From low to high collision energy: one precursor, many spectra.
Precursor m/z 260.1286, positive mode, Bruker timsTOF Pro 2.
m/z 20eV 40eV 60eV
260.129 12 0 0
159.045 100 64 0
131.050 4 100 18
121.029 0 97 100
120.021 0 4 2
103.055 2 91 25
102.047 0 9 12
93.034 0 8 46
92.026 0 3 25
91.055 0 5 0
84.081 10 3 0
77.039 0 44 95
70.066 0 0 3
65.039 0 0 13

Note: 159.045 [C10H7O2+] is the top peak at low CE, replaced by 121.029 [C7H5O2+] once the energy is high.
Which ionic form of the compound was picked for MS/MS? [M+H]+
Elemental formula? C15H17NO3
Molecular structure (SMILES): C#CCOc1ccc(C(=O)N2CCCC2CO)cc1
